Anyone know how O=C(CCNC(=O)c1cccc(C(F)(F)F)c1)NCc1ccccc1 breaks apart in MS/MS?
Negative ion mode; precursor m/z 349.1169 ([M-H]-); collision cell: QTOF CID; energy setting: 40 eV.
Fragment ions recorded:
(77.0407, 0.04) (104.0508, 0.23)(C7H6N-) (145.0271, 0.29)(C7H4F3-) (145.0354, 0.04) (148.0772, 1.00)(C9H10NO-) (160.0760, 0.14)(C10H10NO-) (160.0804, 0.03) (170.0217, 0.05)(C8H3F3N-) (188.0327, 0.59)(C8H5F3NO-)
